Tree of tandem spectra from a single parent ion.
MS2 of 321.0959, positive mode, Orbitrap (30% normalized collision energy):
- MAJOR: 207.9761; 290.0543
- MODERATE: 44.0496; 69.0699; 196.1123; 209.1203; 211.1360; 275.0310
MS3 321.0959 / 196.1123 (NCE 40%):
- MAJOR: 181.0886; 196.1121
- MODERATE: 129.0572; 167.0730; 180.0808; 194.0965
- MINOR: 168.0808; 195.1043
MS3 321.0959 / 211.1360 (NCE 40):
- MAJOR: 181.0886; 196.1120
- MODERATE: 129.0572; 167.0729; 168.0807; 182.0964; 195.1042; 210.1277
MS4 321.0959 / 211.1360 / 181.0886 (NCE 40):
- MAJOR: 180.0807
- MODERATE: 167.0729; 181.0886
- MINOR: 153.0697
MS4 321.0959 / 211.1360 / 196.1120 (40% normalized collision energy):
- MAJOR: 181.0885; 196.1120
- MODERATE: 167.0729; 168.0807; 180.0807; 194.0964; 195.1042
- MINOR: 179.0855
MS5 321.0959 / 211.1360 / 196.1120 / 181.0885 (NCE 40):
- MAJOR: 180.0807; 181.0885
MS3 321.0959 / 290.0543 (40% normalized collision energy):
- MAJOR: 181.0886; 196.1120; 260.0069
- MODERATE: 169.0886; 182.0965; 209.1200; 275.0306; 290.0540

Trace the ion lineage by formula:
C16H22BrN2+, minus C2H8BrN gives C14H14N+
C16H22BrN2+, minus CH5BrN gives C15H17N+, minus C2H6 gives C13H11N+
C16H22BrN2+, minus CH5BrN gives C15H17N+, minus CH3 gives C14H14N+, minus CH3 gives C13H11N+
C16H22BrN2+, minus CH5N gives C15H17BrN+
- What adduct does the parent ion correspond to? [M+H]+
- Formula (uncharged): C16H21BrN2
- Which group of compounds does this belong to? Tryptamines and derivatives
- npclassifier: Alkaloids; Tryptophan alkaloids
- What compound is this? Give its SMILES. C=CC(C)(C)c1[nH]c2cc(Br)ccc2c1CCNC
- Molecule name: desformylflustrabromine
- Name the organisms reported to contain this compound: Flustra foliacea
